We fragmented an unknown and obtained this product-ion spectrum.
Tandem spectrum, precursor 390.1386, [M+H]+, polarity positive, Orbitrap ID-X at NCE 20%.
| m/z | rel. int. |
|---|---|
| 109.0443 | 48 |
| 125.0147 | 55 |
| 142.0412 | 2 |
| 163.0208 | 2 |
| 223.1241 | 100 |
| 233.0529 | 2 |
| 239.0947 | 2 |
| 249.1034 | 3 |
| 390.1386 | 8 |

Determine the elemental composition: C20H21ClFN3O2. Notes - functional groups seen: lactam; urea; benzene ring; aryl fluoride; aryl chloride. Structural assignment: C1(=O)CC(CNC(=O)NCc2ccc(Cl)cc2)CN1Cc1ccc(F)cc1.
